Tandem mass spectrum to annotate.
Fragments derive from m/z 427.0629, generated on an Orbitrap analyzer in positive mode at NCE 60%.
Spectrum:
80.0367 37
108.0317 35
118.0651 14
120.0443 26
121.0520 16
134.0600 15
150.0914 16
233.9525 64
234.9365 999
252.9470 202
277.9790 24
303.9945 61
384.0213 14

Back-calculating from [M+H]+, 427.0629 - 1.0073 yields a neutral mass of 426.0556 Da.
The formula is C16H19IN4O2 (+0.8 ppm, RDBE 9).
Assigned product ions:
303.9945 C9H11IN3O+, loss of C7H9NO
234.9365 C5H4IN2O+, loss of C11H16N2O
233.9525 C5H5IN3+, loss of C11H15NO2
108.0317 C5H4N2O+, loss of C11H16IN2O
80.0367 C4H4N2+, loss of C12H16IN2O2
Bond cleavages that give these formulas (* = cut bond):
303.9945 *CCN(CC*)C(=O)c1c(I)cnn1C
234.9365 *C(=O)c1c(I)cnn1C
108.0317 *C(=O)c1c(*)cnn1C
80.0367 *c1cnn(C)c1*
Spectrum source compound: COc1ccccc1N1CCN(C(=O)c2c(I)cnn2C)CC1, C16H19IN4O2.
